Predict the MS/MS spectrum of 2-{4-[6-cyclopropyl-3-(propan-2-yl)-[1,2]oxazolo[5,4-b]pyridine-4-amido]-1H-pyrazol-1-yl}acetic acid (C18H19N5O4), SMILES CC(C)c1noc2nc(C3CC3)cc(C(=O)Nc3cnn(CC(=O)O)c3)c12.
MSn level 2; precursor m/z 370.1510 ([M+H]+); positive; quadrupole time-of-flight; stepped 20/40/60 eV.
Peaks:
mz	norm. int.
116.0508	5.6
132.0450	3.0
159.0552	3.5
187.0510	8.7
204.0773	4.3
227.0876	11.0
229.0991	18.8
253.0717	4.2
254.0925	7.6
255.0888	6.3
282.0993	38.3
324.1469	9.4
328.1046	100.0
370.1505	11.5
